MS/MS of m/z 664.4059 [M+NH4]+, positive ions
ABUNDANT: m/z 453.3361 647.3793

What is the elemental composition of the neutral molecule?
C36H54O10
Precursor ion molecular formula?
C36H58NO10+
Product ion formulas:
647.3793 C36H55O10+; 453.3361 C30H45O3+
Assign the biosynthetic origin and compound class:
Terpenoids / Triterpenoids
Substance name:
Monoglucuronylglycyrrhetinic acid
Predicted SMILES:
CC1(C(=O)O)CCC2(C)CCC3(C)C(=CC(=O)C4C5(C)CCC(OC6OC(C(=O)O)C(O)C(O)C6O)C(C)(C)C5CCC43C)C2C1
Has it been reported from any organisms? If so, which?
Glycyrrhiza uralensis, Glycyrrhiza inflata, Glycyrrhiza glabra
Which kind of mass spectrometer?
Orbitrap ID-X
Energy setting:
NCE 15%
